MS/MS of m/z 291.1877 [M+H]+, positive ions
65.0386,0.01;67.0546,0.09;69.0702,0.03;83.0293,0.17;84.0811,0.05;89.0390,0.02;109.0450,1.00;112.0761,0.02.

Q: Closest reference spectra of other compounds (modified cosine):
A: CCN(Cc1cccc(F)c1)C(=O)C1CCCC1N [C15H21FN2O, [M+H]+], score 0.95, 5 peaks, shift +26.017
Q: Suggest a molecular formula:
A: C17H23FN2O
Q: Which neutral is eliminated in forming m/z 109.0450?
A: C10H18N2O
Q: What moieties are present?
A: amide, primary amine, benzene ring, aryl fluoride
Q: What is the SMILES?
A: NC1CCC(C(=O)N(Cc2ccc(F)cc2)CC2CC2)C1
Q: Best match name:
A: 3-amino-N-(cyclopropylmethyl)-N-[(4-fluorophenyl)methyl]cyclopentane-1-carboxamide
Q: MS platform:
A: Bruker timsTOF Pro 2
Q: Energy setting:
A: 60 eV
Q: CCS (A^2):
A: 173.0
